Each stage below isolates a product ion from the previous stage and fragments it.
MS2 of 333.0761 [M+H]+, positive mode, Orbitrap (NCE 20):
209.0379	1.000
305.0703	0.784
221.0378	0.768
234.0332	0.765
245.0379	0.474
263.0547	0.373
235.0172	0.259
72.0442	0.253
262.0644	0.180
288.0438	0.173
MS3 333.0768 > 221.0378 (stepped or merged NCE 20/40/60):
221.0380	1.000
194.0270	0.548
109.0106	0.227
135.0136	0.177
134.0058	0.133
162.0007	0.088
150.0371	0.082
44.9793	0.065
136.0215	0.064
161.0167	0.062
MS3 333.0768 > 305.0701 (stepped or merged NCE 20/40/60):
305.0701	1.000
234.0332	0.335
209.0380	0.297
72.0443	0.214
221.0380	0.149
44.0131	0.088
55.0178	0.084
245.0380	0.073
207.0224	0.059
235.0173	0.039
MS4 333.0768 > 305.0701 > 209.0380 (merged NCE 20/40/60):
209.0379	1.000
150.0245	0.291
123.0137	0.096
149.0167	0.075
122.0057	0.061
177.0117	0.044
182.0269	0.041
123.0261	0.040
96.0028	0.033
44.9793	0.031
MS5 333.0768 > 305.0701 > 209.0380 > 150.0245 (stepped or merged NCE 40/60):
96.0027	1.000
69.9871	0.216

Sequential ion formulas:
C13H13N6O3S+ -(C3H4N4O)-> C10H9N2O2S+
C13H13N6O3S+ -(N2)-> C13H13N4O3S+ -(C4H4N2O)-> C9H9N2O2S+ -(C2H3O2)-> C7H6N2S+
Q: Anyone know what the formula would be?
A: C13H12N6O3S
Q: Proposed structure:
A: COC(=O)c1ccc2nc(NC(=O)CCn3cnnn3)sc2c1
